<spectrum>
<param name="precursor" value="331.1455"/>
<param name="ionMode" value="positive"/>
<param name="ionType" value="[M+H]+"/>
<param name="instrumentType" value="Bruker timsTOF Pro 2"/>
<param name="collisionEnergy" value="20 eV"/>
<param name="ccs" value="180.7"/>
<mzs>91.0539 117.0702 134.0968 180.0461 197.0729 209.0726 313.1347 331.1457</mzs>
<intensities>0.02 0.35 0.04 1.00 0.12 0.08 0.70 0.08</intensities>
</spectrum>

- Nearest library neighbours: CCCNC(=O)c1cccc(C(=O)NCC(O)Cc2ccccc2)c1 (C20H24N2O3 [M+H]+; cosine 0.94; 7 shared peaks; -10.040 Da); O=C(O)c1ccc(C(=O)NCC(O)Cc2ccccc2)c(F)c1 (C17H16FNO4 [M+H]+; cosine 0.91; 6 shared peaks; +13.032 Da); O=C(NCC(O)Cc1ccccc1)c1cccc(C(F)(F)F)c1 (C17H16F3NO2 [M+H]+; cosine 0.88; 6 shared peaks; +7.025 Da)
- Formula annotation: C18H19FN2O3
- Which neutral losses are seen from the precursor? H2O (water) to 313.1347
- 2D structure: CC(=O)Nc1ccc(F)c(C(=O)NCC(O)Cc2ccccc2)c1
